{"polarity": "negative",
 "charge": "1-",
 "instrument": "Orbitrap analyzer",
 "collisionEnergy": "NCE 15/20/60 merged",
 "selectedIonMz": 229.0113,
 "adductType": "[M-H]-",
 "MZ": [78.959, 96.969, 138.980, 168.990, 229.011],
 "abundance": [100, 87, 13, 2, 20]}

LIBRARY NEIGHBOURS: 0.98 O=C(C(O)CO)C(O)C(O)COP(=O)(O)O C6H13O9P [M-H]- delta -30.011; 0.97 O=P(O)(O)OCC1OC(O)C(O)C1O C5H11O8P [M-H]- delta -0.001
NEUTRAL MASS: 230.0192
FORMULA: C5H11O8P
CLASS: Organooxygen compounds / Carbohydrates and carbohydrate conjugates
NP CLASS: Carbohydrates; Saccharides; Monosaccharides
SMILES: O=CC(O)C(O)C(O)COP(=O)(O)O
NAME: ribose-5-phosphate
